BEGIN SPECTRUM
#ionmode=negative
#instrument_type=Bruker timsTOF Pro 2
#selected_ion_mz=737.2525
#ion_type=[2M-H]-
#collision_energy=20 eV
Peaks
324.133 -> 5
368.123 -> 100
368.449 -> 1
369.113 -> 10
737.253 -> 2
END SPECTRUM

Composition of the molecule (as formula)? C17H18F3N3O3. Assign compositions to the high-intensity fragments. 368.123 C17H17F3N3O3-; 324.133 C16H17F3N3O-. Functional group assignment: carboxylic acid; amide; benzene ring; pyrazole; trifluoromethyl. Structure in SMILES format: Cc1cn(C(C)(C)C(=O)Nc2cccc(CC(=O)O)c2)nc1C(F)(F)F.
